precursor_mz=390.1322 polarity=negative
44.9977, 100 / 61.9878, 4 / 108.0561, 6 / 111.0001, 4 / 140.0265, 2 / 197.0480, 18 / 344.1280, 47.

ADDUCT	[M+HCOO]-
NEUTRAL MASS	345.1356
FORMULA	C17H20ClN5O
GROUPS	urea, benzene ring, aryl chloride
SMILES	C(NC(=O)N(C)C1CN(c2ccc(C)nn2)C1)c1ccc(Cl)cc1
INSTRUMENT	Orbitrap ID-X
COLLISION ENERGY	merged NCE 15/20/60
